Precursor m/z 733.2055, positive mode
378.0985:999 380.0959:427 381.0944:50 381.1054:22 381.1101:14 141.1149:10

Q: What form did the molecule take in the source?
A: [2M+Na]+
Q: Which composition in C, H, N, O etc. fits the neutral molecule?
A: C19H18ClN3O2
Q: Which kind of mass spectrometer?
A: Bruker timsTOF Pro 2
Q: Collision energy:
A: 20 eV
Q: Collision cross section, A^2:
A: 247.0
